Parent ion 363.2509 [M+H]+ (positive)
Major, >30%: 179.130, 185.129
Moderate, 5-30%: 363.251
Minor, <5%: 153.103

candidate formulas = C18H30N6O2 (+1.7 ppm), C13H31ClN10 (+4.0 ppm), C22H34O4 (-5.8 ppm); 24 CHNOPSFCl formulas within 10 ppm
formula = C18H30N6O2
fragments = 185.129 C9H17N2O2+; 179.130 C9H15N4+
smiles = COCCN1CCC(NC(=O)N2CCCN(c3cccnn3)CC2)CC1
name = N-[1-(2-methoxyethyl)piperidin-4-yl]-4-(pyridazin-3-yl)-1,4-diazepane-1-carboxamide
instrument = Bruker timsTOF Pro 2
collision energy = 20 eV
ccs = 180.4
